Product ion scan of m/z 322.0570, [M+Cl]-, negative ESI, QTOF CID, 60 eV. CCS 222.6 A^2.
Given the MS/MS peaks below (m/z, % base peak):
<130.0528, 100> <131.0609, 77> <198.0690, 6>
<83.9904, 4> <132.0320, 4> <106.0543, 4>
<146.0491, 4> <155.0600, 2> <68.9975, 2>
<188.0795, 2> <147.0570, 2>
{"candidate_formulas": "C9H19ClFN3O2S (+1.9 ppm), C12H12F3N3O2 (-2.0 ppm), C14H16ClF2NO (-4.4 ppm), C8H22N3O2PS2 (-5.2 ppm), C12H18ClN3OS (+5.9 ppm); 36 CHNOPSFCl formulas within 10 ppm", "formula": "C12H12F3N3O2", "smiles": "Cc1c(C(=O)NCC(O)C(F)(F)F)ccc2cncn12"}
